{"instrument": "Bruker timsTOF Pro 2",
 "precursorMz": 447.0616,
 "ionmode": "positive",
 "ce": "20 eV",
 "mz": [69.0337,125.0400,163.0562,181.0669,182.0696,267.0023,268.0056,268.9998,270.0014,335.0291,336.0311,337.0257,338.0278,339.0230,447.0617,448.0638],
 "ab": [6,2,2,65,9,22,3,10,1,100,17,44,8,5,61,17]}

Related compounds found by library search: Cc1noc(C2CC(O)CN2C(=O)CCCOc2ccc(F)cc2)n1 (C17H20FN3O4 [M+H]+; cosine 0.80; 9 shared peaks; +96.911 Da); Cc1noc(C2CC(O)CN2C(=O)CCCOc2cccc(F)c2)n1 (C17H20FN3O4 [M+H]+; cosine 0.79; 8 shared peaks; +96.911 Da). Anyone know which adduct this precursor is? [M+H]+. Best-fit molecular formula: C18H20ClFN2O4S2. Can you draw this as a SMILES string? O=C(CCCOc1ccc(F)cc1)N1CCN(S(=O)(=O)c2ccc(Cl)s2)CC1.
